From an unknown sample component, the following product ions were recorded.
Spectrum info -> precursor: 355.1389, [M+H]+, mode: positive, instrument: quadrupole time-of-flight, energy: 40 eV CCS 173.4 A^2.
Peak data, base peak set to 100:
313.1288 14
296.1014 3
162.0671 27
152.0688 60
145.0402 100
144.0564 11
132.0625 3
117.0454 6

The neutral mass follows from [M+H]+ as 355.1389 - 1.0073 = 354.1316 Da.
Only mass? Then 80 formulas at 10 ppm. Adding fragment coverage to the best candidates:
C13H18F4N4O3 +0.3 ppm, 100%
C18H18N4O4 -3.3 ppm, 100%
C16H17F3N4O2 +3.6 ppm, 100%
C14H14N10O2 +4.2 ppm, 100%
Fragment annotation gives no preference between C16H17F3N4O2 and C18H18N4O4; C16H17F3N4O2 is the formula (+3.6 ppm, RDBE 9).
Which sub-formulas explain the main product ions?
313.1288 C14H16F3N4O+, loss of ketene (C2H2O)
152.0688 C6H9F3N+, loss of C10H9N3O2
Final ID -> CC(=O)N1CC(NC(=O)c2cn3ccccc3n2)CCC1C(F)(F)F | C16H17F3N4O2
